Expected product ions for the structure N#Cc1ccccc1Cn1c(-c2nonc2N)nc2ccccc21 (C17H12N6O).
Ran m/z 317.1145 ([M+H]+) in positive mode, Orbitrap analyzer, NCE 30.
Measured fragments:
1) (116.049, 100)
2) (134.060, 34)
3) (158.071, 32)
4) (160.050, 22)
5) (171.066, 10)
6) (174.066, 13)
7) (175.050, 15)
8) (259.098, 57)
9) (275.093, 50)
10) (317.114, 79)
